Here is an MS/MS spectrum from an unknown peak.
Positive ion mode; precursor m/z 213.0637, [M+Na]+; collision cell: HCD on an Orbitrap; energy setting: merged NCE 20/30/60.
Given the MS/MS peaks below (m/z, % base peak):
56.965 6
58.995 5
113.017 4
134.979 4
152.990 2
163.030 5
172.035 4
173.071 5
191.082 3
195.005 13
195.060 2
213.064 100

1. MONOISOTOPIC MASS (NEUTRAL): 190.0742
2. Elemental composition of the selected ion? C10H10N2NaO2+
3. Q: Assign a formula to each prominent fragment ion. 173.071 C10H9N2O+
4. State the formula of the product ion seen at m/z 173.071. C10H9N2O+
5. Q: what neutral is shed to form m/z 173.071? HNaO
6. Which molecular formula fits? C10H10N2O2
7. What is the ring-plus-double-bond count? 7
8. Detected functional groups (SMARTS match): carboxylic acid; pyrimidine
9. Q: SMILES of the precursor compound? Cc1cc(C)n2ccc(C(=O)O)c2n1
